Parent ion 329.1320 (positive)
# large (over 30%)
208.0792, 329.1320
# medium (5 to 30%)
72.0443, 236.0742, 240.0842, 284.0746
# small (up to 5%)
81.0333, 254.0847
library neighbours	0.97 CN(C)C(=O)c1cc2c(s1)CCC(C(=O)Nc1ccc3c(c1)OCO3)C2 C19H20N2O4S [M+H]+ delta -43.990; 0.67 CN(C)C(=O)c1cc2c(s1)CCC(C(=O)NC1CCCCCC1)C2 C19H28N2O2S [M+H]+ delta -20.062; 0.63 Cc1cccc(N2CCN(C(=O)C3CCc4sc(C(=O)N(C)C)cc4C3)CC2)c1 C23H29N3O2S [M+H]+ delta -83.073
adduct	[M+H]+
neutral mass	328.1245
formula	C18H20N2O2S
fragments	236.0742 C12H14NO2S+; 208.0792 C11H14NOS+; 72.0443 C3H6NO+
groups	amide, benzene ring, thiophene
smiles	CN(C)C(=O)c1cc2c(s1)CCC(C(=O)Nc1ccccc1)C2
name	N2,N2-DIMETHYL-N5-PHENYL-4,5,6,7-TETRAHYDRO-1-BENZOTHIOPHENE-2,5-DICARBOXAMIDE
instrument	Orbitrap ID-X
collision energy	NCE 20
